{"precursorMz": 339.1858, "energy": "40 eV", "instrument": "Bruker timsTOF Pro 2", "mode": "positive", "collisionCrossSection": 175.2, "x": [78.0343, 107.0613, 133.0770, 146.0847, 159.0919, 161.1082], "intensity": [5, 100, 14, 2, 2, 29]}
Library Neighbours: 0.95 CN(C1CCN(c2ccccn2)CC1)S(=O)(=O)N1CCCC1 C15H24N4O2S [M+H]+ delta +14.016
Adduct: [M+H]+
Candidate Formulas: C13H24F6N2O (-2.2 ppm), C16H26N4O2S (+2.6 ppm), C15H25F3N2O3 (-9.5 ppm); 36 CHNOPSFCl formulas within 10 ppm
Formula: C16H26N4O2S
Smiles: CN(C1CCN(c2ccccn2)CC1)S(=O)(=O)N1CCCCC1
